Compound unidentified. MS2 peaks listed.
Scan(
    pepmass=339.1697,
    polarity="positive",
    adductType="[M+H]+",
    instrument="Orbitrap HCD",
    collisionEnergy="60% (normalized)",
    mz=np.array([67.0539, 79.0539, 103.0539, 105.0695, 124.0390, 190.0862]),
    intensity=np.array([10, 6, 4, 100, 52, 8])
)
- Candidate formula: C20H22N2O3
- What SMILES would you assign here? CC(NC(=O)C(C)N1C(=O)C2C3C=CC(C3)C2C1=O)c1ccccc1
